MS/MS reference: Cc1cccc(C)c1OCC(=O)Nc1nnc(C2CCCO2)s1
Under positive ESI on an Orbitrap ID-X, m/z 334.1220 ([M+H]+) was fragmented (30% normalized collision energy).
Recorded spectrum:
43.029[0.036]
71.049[0.192] C4H7O+
95.013[0.058]
114.012[0.053] C3H4N3S+
116.004[0.348] C3H4N2OS+
117.012[0.056]
125.071[0.043]
135.080[0.486] C9H11O+
153.035[0.026] C6H7N3S+
154.043[0.029] C6H8N3S+
163.075[0.348] C10H11O2+
171.046[0.352] C6H9N3OS+
172.054[0.519] C6H10N3OS+
184.054[0.591] C7H10N3OS+
195.046[0.042] C8H9N3OS+
212.049[0.138] C8H10N3O2S+
213.057[1.000]
214.064[0.056] C8H12N3O2S+
264.080[0.077] C12H14N3O2S+
334.122[0.605] C16H20N3O3S+
